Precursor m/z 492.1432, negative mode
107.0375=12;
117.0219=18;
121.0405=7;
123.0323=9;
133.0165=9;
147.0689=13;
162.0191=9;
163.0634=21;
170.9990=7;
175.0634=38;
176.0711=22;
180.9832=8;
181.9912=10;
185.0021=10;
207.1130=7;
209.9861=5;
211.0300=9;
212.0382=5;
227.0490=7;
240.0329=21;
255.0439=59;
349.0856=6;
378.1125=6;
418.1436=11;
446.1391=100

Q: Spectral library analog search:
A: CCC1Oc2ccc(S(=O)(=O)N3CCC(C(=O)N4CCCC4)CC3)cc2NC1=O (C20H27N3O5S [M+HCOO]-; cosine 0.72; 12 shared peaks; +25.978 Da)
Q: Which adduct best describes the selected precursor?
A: [M+HCOO]-
Q: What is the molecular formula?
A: C21H25N3O6S
Q: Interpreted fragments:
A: 446.1391 C21H24N3O6S-, 255.0439 C10H11N2O4S-, 175.0634 C10H9NO2-
Q: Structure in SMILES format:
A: CCC1Oc2ccc(S(=O)(=O)N3CCC(C(=O)NCc4ccco4)CC3)cc2NC1=O
Q: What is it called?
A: 1-[(2-ETHYL-3-OXO-3,4-DIHYDRO-2H-1,4-BENZOXAZIN-6-YL)SULFONYL]-N-[(FURAN-2-YL)METHYL]PIPERIDINE-4-CARBOXAMIDE
Q: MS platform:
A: Orbitrap ID-X, MSn scans merged into one pseudo-MS2
Q: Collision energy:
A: NCE 15/20/40/60 merged
